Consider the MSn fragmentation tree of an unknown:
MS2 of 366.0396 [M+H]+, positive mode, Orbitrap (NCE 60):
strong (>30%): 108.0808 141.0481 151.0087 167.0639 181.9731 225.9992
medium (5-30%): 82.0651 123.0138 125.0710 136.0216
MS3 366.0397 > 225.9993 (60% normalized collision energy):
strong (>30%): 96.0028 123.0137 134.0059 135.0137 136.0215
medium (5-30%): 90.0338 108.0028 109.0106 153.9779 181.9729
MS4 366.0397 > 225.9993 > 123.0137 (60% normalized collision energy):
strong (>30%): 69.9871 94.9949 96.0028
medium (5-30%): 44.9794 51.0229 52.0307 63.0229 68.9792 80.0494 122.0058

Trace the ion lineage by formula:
C15H16N3O2S3+ -(C6H8N2S)-> C9H8NO2S2+ -(C3H3O2S)-> C6H5NS+
Q: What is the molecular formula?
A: C15H15N3O2S3
Q: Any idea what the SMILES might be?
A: Cc1cc(C)nc(SCCS(=O)(=O)c2nc3ccccc3s2)n1
